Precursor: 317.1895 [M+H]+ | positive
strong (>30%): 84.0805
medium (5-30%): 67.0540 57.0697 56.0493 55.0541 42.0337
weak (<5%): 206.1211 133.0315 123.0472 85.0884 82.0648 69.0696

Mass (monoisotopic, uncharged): 316.1821
Formulas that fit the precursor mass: C15H28N2O3S (+0.5 ppm), C18H24F4 (+2.6 ppm), C12H26F2N2O5 (+3.9 ppm); 9 CHNOPSFCl formulas within 5 ppm
Give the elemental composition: C15H28N2O3S
Can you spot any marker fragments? 84.0805 = tetrahydropyridinium (piperidine type); 57.0697 = butyl cation
Detected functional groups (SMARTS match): sulfone, urea, piperidine
Structure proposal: CC(C)CS(=O)(=O)C1CCN(C(=O)NC2CCCC2)CC1
MS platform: Orbitrap ID-X
Energy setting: NCE 60
